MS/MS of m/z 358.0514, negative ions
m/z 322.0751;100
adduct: [M+Cl]-
candidate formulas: C18H14ClN3O (-1.7 ppm), C8H20ClFN3O5P (+2.1 ppm), C9H16F3NO8 (-2.5 ppm), C13H11F2N5O3 (-3.1 ppm), C12H19Cl2F4N (-3.3 ppm); 29 CHNOPSFCl formulas within 5 ppm
formula: C18H14ClN3O
neutral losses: ClH (hydrogen chloride) to 322.0751
groups: amide, benzene ring, pyrimidine, aryl chloride
smiles: O=C(Cc1ccc(Cl)cc1)Nc1cnc(-c2ccccc2)nc1
instrument: Orbitrap ID-X
collision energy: NCE 15
